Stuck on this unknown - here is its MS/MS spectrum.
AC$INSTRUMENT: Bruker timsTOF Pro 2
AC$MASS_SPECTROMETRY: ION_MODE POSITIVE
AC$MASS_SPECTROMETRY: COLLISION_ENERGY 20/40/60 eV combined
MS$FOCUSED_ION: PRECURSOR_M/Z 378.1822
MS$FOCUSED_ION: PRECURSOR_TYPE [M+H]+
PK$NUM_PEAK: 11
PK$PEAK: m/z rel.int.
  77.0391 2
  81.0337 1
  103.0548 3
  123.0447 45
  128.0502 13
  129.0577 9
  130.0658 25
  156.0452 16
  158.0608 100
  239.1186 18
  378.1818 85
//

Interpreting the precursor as [M+H]+ gives M = 378.1822 - 1.0073, i.e. 377.1749 Da.
Note: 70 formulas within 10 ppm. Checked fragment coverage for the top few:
C19H24FN3O4 -0.4 ppm, 100%
C22H23N3O3 +2.6 ppm, 100%
C16H24N7O2P +5.3 ppm, 100%
Fragment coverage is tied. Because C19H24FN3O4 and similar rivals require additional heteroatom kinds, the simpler C22H23N3O3 is chosen (+2.6 ppm; RDBE 13).
Taking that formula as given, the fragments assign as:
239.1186 C15H15N2O+, loss of C7H9NO2
158.0608 C10H8NO+, loss of C12H16N2O2
156.0452 C10H6NO+, loss of C12H18N2O2
130.0658 C9H8N+, loss of C13H16N2O3
129.0577 C9H7N+, loss of C13H17N2O3
128.0502 C9H6N+, loss of C13H18N2O3
123.0447 C7H7O2+, loss of C15H17N3O
Substructures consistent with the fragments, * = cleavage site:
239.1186 *C1CCN(C(=O)c2cccc3ncccc23)CC1
158.0608 *C(=O)c1cccc2ncccc12
156.0452 *C(=O)c1cccc2ncccc12
130.0658 *c1cccc2ncccc12
These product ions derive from Cc1cc(C(=O)NC2CCN(C(=O)c3cccc4ncccc34)CC2)c(C)o1, molecular formula C22H23N3O3.
